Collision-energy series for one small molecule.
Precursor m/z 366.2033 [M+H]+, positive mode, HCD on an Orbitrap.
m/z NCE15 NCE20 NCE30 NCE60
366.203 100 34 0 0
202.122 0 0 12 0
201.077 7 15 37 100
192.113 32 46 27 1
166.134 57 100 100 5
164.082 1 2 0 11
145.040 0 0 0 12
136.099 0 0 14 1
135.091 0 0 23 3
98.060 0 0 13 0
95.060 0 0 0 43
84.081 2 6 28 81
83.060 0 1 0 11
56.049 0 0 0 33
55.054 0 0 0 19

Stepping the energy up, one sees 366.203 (C19H24N7O+) lose its lead to 201.077 (C10H9N4O+).
FRAGMENTS: 201.077 C10H9N4O+; 192.113 C10H14N3O+; 166.134 C9H16N3+; 164.082 C8H10N3O+; 145.040 C8H5N2O+; 136.099 C8H12N2+; 135.091 C8H11N2+; 98.060 C5H8NO+
FORMULA: C19H23N7O
SMILES: Cc1[nH]ncc1C1CCN(C(=O)Nc2cccc(-c3ncn(C)n3)c2)CC1
